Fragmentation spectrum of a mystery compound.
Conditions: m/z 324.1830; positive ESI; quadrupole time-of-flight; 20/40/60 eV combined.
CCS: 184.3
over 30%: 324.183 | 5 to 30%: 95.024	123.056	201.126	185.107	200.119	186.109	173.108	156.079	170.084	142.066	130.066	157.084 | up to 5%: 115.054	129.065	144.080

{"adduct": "[M+H]+", "formula": "C18H21N5O", "smiles": "CCn1cc(C(=O)NCc2cc(N(C)C)nc3ccccc23)cn1"}
